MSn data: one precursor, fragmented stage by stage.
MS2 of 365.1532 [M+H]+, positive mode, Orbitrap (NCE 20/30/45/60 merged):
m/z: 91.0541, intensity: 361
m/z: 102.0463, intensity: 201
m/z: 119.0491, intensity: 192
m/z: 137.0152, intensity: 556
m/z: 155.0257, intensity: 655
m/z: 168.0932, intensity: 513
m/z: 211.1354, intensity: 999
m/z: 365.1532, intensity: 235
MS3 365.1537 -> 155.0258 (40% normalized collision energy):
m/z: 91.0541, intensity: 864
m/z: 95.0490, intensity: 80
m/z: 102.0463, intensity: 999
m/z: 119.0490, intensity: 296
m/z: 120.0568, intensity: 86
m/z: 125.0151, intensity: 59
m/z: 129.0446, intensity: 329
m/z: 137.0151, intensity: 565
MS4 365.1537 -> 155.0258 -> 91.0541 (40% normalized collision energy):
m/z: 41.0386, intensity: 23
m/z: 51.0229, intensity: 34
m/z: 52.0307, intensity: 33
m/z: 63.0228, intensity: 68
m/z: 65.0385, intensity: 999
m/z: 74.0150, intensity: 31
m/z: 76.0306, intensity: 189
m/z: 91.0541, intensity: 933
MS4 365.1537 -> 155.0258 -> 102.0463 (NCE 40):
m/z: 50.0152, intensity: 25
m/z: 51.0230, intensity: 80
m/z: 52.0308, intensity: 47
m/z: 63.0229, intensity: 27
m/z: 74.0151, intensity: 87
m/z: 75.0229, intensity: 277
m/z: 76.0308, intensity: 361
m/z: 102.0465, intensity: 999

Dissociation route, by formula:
C18H23ClFN4O+ -(C10H15FN4)-> C8H8ClO+ -(CHClO)-> C7H7+
C18H23ClFN4O+ -(C10H15FN4)-> C8H8ClO+ -(ClH2O)-> C8H6+
{"formula": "C18H22ClFN4O", "smiles": "CCc1ncnc(N2CCN(C(CO)c3ccc(Cl)cc3)CC2)c1F"}
